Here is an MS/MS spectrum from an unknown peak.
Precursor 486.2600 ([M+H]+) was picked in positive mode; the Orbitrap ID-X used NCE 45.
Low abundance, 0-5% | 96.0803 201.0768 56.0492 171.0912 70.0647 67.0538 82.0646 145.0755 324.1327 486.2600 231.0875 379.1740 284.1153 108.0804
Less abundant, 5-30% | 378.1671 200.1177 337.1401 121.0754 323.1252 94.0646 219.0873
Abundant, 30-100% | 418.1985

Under [M+H]+, neutral M equals 486.2600 - 1.0073 = 485.2527 Da.
71 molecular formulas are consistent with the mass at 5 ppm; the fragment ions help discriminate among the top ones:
C26H35N3O6 +0.3 ppm, 96%
C24H35ClF3N5 -1.2 ppm, 99%
C27H39N3OS2 -1.5 ppm, 99%
C27H31N7O2 -2.5 ppm, 99%
Coverage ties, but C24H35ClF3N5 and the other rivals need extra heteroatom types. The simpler C27H31N7O2 is right (-2.5 ppm; RDBE 16).
Main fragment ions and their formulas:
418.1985 C22H24N7O2+, loss of C5H8
378.1671 C19H20N7O2+, loss of C8H12
337.1401 C17H17N6O2+, loss of C10H15N
323.1252 C16H15N6O2+, loss of C11H17N
219.0873 C10H11N4O2+, loss of C17H21N3
200.1177 C12H14N3+, loss of C15H18N4O2
121.0754 C7H9N2+, loss of C20H23N5O2
96.0803 C6H10N+, loss of C21H22N6O2
94.0646 C6H8N+, loss of C21H24N6O2
Here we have Palbociclib-propargyl, C27H31N7O2, whose SMILES is C#CCN1CCN(c2ccc(Nc3ncc4c(C)c(C(C)=O)c(=O)n(C5CCCC5)c4n3)nc2)CC1.
